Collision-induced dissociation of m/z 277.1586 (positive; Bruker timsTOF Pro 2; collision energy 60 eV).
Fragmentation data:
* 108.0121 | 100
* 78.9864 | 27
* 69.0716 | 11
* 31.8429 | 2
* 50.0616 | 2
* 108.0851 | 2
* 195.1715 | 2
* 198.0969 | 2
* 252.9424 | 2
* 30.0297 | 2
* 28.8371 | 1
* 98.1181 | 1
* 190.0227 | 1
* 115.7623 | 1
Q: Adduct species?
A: [M+H]+
Q: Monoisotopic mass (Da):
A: 276.1508
Q: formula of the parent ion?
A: C12H25N2O3S+
Q: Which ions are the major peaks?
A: 108.0121 C2H6NO2S+; 78.9864 CH3O2S+; 69.0716 C5H9+
Q: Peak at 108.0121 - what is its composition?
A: C2H6NO2S+
Q: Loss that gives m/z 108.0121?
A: C10H19NO
Q: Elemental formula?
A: C12H24N2O3S
Q: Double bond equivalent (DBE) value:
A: 2
Q: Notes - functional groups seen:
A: amide, sulfonamide, long alkyl chain
Q: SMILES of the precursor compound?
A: CS(=O)(=O)NCCC(=O)NC1CCCCCCC1
